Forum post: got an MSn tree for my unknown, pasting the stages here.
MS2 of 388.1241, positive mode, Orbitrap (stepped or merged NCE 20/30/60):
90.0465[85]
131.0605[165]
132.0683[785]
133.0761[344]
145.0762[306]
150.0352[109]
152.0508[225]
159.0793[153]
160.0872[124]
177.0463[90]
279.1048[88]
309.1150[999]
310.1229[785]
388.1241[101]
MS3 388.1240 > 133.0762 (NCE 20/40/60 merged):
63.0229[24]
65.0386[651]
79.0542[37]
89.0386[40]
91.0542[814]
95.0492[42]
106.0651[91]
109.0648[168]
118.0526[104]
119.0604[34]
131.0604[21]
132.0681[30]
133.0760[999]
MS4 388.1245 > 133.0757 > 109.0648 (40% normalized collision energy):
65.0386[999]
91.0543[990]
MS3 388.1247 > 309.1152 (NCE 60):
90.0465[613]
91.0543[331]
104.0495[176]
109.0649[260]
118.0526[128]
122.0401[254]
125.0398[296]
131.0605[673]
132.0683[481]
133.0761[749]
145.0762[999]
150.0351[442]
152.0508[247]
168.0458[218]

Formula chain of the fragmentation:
C18H19FN5O2S+ -(CH5NOS)-> C17H14FN4O+
ADDUCT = [M+H]+
FORMULA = C18H18FN5O2S
NAME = Atuveciclib
SMILES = COc1cc(F)ccc1-c1ncnc(Nc2cccc(CS(C)(=N)=O)c2)n1
